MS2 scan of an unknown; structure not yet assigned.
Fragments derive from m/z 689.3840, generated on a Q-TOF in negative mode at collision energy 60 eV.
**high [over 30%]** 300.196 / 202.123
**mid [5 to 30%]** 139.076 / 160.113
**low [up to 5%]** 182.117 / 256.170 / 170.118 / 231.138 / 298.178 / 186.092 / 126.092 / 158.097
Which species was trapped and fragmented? [2M-H]-. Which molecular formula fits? C20H27NO4. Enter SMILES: CC1CCC(CCC(=O)N2CCC(C(=O)O)(c3ccccc3)CC2)O1.
